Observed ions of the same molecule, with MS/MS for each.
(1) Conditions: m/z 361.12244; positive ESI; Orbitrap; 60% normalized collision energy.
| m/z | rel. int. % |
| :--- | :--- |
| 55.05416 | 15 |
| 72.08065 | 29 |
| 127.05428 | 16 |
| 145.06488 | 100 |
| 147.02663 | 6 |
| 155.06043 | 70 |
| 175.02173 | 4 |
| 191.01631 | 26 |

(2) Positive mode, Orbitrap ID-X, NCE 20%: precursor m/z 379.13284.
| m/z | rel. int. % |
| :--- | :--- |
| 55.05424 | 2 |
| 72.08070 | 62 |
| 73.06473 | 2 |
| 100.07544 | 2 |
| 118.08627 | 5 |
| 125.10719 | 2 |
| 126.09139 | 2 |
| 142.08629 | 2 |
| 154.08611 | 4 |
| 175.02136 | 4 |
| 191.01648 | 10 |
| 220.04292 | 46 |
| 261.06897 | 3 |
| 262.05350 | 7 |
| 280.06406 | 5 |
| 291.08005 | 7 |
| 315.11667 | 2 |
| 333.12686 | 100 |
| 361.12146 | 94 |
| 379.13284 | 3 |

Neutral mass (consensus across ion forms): 378.1257 from 361.12244 as [M+H-H2O]+, 378.1256 from 379.13284 as [M+H]+
Which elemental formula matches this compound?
C18H22N2O5S
Formula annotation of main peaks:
from the [M+H-H2O]+ precursor, 191.01631 C10H7O2S+, 147.02663 C9H7S+, 127.05428 C10H7+, 72.08065 C4H10N+, 55.05416 C4H7+
Any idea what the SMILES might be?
CC(C)(CNC(=O)CCNS(=O)(=O)c1ccc2ccccc2c1)C(=O)O
